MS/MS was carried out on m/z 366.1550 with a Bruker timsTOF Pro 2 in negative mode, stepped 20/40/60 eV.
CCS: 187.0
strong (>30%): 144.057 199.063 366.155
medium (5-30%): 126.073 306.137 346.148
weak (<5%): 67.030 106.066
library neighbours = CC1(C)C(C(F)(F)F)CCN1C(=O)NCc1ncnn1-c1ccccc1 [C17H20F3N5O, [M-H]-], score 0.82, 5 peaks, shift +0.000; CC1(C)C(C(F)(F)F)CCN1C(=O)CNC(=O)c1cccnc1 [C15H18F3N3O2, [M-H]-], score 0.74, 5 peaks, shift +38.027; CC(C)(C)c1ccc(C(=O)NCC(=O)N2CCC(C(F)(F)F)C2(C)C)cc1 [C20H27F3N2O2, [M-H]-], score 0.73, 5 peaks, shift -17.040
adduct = [M-H]-
formula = C17H20F3N5O
smiles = CC1(C)C(C(F)(F)F)CCN1C(=O)NCc1ccnc(-n2cccn2)c1
